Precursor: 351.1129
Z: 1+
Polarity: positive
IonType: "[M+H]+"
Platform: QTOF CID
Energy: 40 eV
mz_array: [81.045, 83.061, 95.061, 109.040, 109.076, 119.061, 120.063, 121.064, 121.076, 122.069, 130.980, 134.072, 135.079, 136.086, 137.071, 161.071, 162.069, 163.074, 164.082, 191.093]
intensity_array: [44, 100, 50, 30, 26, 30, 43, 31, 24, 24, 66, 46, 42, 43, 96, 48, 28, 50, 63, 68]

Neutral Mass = 350.1049
Precursor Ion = C15H19N4O4S+
Fragments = 191.093 C9H11N4O+; 164.082 C8H10N3O+; 161.071 C9H9N2O+; 137.071 C7H9N2O+; 134.072 C7H8N3+; 130.980 C4H3O3S+; 95.061 C5H7N2+; 83.061 C4H7N2+
Formula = C15H18N4O4S
Smiles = Cn1nccc1C1C(NS(=O)(=O)c2ccco2)CC(=O)N1C1CC1
